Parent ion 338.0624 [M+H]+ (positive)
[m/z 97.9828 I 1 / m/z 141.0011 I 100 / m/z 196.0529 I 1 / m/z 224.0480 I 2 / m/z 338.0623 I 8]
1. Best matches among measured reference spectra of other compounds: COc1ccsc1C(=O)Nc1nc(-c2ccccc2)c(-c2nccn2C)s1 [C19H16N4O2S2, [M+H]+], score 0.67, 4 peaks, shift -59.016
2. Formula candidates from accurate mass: C13H11N3O8 (+1.5 ppm), C14H12F5NOS (-2.5 ppm), C16H16ClNO3S (+3.5 ppm), C9H19Cl2FN3O3P (+7.7 ppm), C10H15N3O8S (-8.5 ppm); 96 CHNOPSFCl formulas within 10 ppm
3. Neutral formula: C16H16ClNO3S
4. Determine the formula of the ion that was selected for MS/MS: C16H17ClNO3S+
5. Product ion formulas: 141.0011 C6H5O2S+
6. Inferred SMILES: COc1csc(C(=O)N2CCCc3c(Cl)ccc(OC)c32)c1
7. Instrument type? Bruker timsTOF Pro 2
8. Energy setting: 20 eV
9. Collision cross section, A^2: 171.8
